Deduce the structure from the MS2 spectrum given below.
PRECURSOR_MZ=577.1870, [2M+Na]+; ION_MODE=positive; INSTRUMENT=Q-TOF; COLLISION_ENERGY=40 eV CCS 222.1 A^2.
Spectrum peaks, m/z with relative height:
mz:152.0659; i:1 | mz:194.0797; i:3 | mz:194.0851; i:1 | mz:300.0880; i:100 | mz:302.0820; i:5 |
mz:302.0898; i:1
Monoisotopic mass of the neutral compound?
277.0984
What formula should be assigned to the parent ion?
C22H38N2NaO10S2+
Exercise: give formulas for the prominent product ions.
300.0880 C11H19NNaO5S+, 194.0797 C8H13NNaO3+
m/z 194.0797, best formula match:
C8H13NNaO3+
Candidate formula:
C11H19NO5S
How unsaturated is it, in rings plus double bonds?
3
Which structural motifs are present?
carboxylic acid; amide; sulfone; pyrrolidine
Tentative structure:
CC(C)S(=O)(=O)CC(=O)N1CCCC1(C)C(=O)O
